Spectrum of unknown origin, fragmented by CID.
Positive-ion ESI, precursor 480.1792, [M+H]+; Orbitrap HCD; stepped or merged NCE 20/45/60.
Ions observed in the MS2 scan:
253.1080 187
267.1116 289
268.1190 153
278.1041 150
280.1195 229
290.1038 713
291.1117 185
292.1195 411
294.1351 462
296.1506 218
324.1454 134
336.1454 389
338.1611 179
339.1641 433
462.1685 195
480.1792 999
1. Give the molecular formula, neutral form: C25H26ClN5O3
2. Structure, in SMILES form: c1(-c2nc3c(C)cc(N4CCOCC4)cc3[nH]2)c(NCC(O)c2cccc(Cl)c2)cc[nH]c1=O
